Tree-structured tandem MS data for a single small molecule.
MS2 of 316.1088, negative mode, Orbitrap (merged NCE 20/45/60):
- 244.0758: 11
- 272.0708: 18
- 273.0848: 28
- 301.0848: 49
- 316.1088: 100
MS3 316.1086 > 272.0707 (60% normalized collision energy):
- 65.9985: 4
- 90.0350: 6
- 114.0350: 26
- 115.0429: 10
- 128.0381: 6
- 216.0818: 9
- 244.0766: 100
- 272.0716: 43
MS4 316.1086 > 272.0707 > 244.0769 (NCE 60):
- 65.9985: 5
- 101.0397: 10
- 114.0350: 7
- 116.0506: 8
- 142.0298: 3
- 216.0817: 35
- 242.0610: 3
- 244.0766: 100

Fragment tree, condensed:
C19H14N3O2- -(CH4N2)-> C18H10NO2- -(CO)-> C17H10NO-
{"adduct": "[M-H]-", "formula": "C19H15N3O2", "smiles": "COc1cccc(-c2cc3nc(-c4ccccc4)cc(=O)n3[nH]2)c1"}
